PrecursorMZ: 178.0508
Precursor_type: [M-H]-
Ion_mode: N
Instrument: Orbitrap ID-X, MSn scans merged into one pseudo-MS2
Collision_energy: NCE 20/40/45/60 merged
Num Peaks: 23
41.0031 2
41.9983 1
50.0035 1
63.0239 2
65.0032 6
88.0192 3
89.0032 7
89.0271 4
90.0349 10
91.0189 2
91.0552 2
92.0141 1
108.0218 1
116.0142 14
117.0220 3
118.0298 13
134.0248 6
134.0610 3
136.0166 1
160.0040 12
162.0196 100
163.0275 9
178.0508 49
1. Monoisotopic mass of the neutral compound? 179.0582
2. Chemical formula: C9H9NO3
3. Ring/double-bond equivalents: 6
4. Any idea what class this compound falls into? Isoindoles
5. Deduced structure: c12cc(O)cc(O)c1C(C)NC2=O
